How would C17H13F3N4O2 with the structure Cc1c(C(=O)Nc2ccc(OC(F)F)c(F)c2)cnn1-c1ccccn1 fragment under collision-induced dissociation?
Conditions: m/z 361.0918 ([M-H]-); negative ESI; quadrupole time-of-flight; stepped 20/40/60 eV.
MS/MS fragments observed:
minor [0-5%] at m/z 88.018 117.045 136.020 156.027 253.059.
moderate [5-30%] at m/z 93.045 158.072 184.051.
major [30-100%] at m/z 125.028 176.033 361.092.
